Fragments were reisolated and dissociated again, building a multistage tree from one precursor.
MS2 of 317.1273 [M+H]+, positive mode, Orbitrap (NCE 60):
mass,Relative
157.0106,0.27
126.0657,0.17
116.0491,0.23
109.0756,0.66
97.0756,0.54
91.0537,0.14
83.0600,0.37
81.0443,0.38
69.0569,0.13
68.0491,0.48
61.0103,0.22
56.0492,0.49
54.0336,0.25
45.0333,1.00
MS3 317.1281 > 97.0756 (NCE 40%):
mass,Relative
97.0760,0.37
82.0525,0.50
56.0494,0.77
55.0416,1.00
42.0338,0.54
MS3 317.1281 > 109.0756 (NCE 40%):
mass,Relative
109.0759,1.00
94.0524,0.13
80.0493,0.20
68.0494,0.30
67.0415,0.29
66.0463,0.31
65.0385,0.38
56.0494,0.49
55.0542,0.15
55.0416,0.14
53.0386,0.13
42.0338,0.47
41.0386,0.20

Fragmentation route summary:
C12H21N4O4S+ -(C7H12N2O4S)-> C5H9N2+
C12H21N4O4S+ -(C6H12N2O4S)-> C6H9N2+
Provide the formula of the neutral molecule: C12H20N4O4S
SMILES: O=S(=O)(c1c(C)cnn1C)N1CCN(C(=O)COC)CC1
